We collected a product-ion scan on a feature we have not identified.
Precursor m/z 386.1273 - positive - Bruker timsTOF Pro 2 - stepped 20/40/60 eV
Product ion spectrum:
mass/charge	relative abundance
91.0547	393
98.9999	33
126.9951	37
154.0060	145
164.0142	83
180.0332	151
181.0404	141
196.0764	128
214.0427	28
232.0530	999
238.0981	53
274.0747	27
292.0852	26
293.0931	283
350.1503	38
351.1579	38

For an [M+H]+ ion, the uncharged species has mass 386.1273 - 1.0073 = 385.1200 Da.
123 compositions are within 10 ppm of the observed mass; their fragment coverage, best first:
C20H20ClN3O3 +1.8 ppm, 100%
C17H21ClFN3O4 -1.1 ppm, 99%
C15H17F2N5O5 +0.6 ppm, 97%
The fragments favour C20H20ClN3O3 (+1.8 ppm; RDBE 12).
Diagnostic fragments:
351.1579 C20H21N3O3+, loss of a chlorine radical (Cl)
350.1503 C20H20N3O3+, loss of hydrogen chloride (ClH)
238.0981 C14H12N3O+, loss of C6H9ClO2
232.0530 C13H11ClNO+, loss of C7H10N2O2
196.0764 C13H10NO+, loss of C7H11ClN2O2
180.0332 C8H7ClN3+, loss of C12H14O3
154.0060 C7H5ClNO+, loss of C13H16N2O2
126.9951 C6H4ClO+, loss of C14H17N3O2
98.9999 C5H4Cl+, loss of C15H17N3O3
Annotated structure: 5-chloro-N-{[5-(oxan-4-yl)-1,2,4-oxadiazol-3-yl]methyl}-2-phenoxyaniline (C20H20ClN3O3), Clc1ccc(Oc2ccccc2)c(NCc2noc(C3CCOCC3)n2)c1
